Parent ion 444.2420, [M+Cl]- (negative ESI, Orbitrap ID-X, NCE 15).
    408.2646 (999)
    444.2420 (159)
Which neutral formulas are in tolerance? C25H35N3O2 (-0.8 ppm), C20H36ClN7 (+1.3 ppm), C17H37ClFN7O (-1.5 ppm), C18H32FN9O (+3.0 ppm); 17 CHNOPSFCl formulas within 5 ppm. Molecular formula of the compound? C25H35N3O2. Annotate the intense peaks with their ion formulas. 408.2646 C25H34N3O2-. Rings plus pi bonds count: 10. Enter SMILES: CC1(O)CCC2C(CCC3C2CCC2(C)C(C(=O)Cn4cc(C#N)cn4)CCC32)C1. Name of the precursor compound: Zuranolone.
